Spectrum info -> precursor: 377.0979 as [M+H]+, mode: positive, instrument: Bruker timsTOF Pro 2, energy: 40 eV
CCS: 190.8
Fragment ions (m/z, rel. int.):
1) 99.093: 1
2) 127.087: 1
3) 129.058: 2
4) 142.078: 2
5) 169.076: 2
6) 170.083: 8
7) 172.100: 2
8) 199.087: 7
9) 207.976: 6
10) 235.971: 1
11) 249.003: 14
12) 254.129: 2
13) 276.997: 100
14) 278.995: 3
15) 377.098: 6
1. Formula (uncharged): C17H21BrN4O
2. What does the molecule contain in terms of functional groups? amide, secondary amine, benzene ring, piperazine, pyrazole, aryl bromide
3. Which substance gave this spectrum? 1-[4-(4-bromo-3,5-dimethyl-1H-pyrazol-1-yl)benzoyl]-3-methylpiperazine
4. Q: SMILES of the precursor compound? Cc1nn(-c2ccc(C(=O)N3CCNC(C)C3)cc2)c(C)c1Br
